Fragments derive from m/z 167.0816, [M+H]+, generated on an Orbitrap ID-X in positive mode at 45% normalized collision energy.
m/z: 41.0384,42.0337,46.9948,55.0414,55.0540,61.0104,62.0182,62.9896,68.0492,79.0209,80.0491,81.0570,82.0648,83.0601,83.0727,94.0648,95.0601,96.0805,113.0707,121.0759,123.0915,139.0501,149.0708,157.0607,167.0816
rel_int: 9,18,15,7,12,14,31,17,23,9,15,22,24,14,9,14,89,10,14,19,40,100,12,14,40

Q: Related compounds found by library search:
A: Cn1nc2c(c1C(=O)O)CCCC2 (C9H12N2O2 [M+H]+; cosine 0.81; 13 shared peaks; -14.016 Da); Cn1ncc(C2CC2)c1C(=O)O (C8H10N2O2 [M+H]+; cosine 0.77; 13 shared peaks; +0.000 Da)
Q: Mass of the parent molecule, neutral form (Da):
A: 166.0742
Q: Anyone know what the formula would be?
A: C8H10N2O2
Q: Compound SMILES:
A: Cn1nc2c(c1C(=O)O)CCC2
